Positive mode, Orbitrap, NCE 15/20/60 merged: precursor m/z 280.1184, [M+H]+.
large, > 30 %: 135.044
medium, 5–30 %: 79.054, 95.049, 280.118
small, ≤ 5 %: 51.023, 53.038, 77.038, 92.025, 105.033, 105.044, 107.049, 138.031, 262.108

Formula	C14H17NO5
Groups	carboxylic acid, amide, methoxy, benzene ring, morpholine
Smiles	N1(C(=O)c2ccccc2OC)CCOCC1CC(=O)O
